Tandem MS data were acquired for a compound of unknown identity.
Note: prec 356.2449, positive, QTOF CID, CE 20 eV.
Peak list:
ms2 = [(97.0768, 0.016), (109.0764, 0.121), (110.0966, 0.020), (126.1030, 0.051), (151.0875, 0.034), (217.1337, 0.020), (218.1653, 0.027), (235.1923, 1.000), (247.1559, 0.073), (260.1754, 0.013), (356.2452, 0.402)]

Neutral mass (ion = [M+H]+): 356.2449 - 1.0073 = 355.2376 Da.
We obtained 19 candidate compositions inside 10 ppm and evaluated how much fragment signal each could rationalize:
C12H31ClFN9 +0.4 ppm, 82%
C20H29N5O +1.2 ppm, 95%
C17H30FN5O2 -2.1 ppm, 89%
C17H33N5OS -8.3 ppm, 89%
In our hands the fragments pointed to C20H29N5O: +1.2 ppm, RDBE 9.
Interpretation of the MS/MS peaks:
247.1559 C13H19N4O+, loss of C7H11N
235.1923 C13H23N4+, loss of C7H7NO
151.0875 C8H11N2O+, loss of C12H19N3
126.1030 C6H12N3+, loss of C14H18N2O
109.0764 C6H9N2+, loss of C14H21N3O
Substructures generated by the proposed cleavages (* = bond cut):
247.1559 *N(Cc1nc(C)ccc1O)Cc1nccn1CC
235.1923 *N(Cc1nccn1CC)C1CC12CCNCC2
151.0875 *CN(*)Cc1nc(C)ccc1O
126.1030 *N(*)Cc1nccn1CC
Formula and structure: C20H29N5O; CCn1ccnc1CN(Cc1nc(C)ccc1O)C1CC12CCNCC2
Note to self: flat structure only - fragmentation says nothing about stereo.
